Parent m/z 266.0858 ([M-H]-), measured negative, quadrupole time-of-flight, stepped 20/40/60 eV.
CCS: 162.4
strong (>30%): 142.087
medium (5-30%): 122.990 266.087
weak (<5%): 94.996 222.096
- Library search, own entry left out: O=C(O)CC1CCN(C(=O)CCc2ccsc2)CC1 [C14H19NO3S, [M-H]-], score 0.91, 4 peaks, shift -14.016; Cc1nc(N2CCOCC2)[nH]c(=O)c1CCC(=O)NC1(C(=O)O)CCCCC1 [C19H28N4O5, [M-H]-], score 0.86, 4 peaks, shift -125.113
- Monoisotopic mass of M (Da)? 267.0929
- Elemental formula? C13H17NO3S
- What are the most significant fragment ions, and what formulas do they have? 142.087 C7H12NO2-; 122.990 C6H3OS-
- Candidate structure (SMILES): O=C(O)CCC1CCN(C(=O)Cc2ccsc2)C1
